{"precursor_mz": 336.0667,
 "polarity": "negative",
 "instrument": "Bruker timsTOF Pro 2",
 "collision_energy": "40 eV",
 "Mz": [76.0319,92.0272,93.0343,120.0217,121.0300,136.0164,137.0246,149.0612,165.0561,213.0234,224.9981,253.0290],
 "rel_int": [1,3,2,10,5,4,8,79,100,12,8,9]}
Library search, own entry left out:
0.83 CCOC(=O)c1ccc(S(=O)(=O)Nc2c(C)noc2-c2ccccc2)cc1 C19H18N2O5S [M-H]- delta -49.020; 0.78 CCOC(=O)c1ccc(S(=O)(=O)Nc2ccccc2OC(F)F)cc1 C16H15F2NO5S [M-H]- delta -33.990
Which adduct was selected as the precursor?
[M-H]-
Neutral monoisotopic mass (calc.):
337.0732
Formula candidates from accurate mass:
C14H15N3O5S (+2.2 ppm), C19H12FNO4 (-3.1 ppm), C7H18ClF2N7S2 (+5.4 ppm), C11H13F2N3O7 (+5.4 ppm), C12H12ClF4N5 (+6.6 ppm); 92 CHNOPSFCl formulas within 10 ppm
Best-fit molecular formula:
C14H15N3O5S
Report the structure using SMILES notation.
CCOC(=O)c1ccc(S(=O)(=O)Nc2noc(C3CC3)n2)cc1
